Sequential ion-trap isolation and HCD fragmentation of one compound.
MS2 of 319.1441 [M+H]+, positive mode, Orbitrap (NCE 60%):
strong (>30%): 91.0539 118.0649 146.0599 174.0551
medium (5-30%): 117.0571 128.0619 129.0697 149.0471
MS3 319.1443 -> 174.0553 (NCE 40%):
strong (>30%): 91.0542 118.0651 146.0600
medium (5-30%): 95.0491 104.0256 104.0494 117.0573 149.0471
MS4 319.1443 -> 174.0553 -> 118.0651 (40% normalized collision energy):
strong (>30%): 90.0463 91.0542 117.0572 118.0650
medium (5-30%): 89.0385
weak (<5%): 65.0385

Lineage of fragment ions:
C20H19N2O2+ -(C10H11N)-> C10H8NO2+ -(C2O2)-> C8H8N+
FORMULA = C20H18N2O2
SMILES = COc1c(C(=O)N2CC=C(c3ccccc3)C2)[nH]c2ccccc12
